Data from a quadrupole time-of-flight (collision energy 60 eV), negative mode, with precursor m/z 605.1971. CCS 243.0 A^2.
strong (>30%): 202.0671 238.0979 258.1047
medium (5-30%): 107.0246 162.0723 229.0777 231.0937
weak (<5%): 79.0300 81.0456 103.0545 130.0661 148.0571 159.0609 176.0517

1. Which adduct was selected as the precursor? [2M-H]-
2. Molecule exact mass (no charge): 303.1019
3. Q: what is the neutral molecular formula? C15H14FN3O3
4. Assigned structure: Cn1cc(C(=O)N2CCc3cc(F)c(C(=O)O)cc3C2)cn1
